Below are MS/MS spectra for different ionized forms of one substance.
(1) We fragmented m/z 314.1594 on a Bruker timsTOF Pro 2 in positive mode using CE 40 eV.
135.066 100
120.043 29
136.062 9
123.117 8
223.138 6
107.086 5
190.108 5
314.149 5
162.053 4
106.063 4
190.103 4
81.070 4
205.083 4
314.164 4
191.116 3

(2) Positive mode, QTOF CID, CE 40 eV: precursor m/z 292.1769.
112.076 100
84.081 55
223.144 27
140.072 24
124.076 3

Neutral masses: 291.1702 from 314.1594 as [M+Na]+, 291.1696 from 292.1769 as [M+H]+.
Assigned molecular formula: C14H21N5O2
Major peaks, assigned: from the [M+H]+ precursor, 223.144 C12H19N2O2+; 140.072 C7H10NO2+; 112.076 C6H10NO+; 84.081 C5H10N+
Candidate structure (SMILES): O=C1CCCCN1CC(=O)N1CCCC1Cn1ccnn1
